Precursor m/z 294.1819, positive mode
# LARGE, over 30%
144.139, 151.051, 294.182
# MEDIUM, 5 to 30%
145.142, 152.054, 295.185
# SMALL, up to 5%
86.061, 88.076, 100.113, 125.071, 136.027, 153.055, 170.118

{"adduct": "[M+H]+", "candidate_formulas": "C12H24FN3O4 (-1.6 ppm), C15H23N3O3 (+2.3 ppm), C13H25F2N3S (+3.1 ppm), C13H28NO4P (-3.3 ppm); 13 CHNOPSFCl formulas within 10 ppm", "formula": "C15H23N3O3", "fragments": "170.118 C9H16NO2+, 151.051 C7H7N2O2+, 144.139 C8H18NO+", "smiles": "COc1ncccc1NC(=O)N1CCCOC(C(C)C)C1", "instrument": "Bruker timsTOF Pro 2", "collision_energy": "20 eV", "ccs": "174.2"}
